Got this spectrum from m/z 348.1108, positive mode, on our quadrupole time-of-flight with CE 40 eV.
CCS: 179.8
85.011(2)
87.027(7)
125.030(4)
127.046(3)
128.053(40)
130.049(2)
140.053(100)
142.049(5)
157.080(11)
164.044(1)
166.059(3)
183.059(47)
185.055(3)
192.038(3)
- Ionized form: [M+H]+
- Molecular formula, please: C13H16F3N5OS
- Give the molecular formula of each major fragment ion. 192.038 C6H5F3N3O+, 183.059 C8H11N2OS+, 166.059 C5H7F3N3+, 157.080 C7H13N2S+, 128.053 C6H10NS+
- Unsaturation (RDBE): 7
- SMILES: C(Cc1ncc(CC)s1)NC(=O)Nc1cnn(CC(F)(F)F)c1
